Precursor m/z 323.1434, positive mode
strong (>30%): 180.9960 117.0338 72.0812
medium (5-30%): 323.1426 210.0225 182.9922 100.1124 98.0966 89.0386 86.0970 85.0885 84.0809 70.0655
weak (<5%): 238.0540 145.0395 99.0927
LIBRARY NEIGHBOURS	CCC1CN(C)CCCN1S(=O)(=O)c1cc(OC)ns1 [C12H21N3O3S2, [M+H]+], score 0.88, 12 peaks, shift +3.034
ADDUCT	[M+H]+
NEUTRAL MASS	322.1351
FORMULA	C16H22N2O3S
PRECURSOR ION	C16H23N2O3S+
FRAGMENTS	180.9960 C8H5O3S+; 117.0338 C8H5O+; 72.0812 C4H10N+
RDBE	7
SMILES	CCC1CN(C)CCCN1S(=O)(=O)c1cccc2ccoc12
INSTRUMENT	Bruker timsTOF Pro 2
COLLISION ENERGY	40 eV
CCS	168.2
